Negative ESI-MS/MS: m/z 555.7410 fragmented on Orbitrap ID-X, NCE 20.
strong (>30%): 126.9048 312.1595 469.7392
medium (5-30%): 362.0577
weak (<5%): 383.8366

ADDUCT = [M-H]-
FORMULA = C9H6I3NO3
CLASS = Benzenoids > Benzene and substituted derivatives > Benzoic acids and derivatives
SMILES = Ic1c(NC(C)=O)c(I)cc(I)c1C(=O)O
NAME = Acetrizoic acid
